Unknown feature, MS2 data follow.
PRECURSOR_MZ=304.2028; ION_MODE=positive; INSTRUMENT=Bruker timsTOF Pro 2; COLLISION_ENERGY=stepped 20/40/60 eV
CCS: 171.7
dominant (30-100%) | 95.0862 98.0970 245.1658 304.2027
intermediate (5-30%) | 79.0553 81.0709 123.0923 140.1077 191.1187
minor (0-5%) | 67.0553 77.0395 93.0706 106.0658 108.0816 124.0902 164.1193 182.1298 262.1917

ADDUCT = [M+H]+
FORMULA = C17H25N3O2
SMILES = CC(=O)NC1(c2noc(C3(C)CC=CCC3)n2)CCCCC1
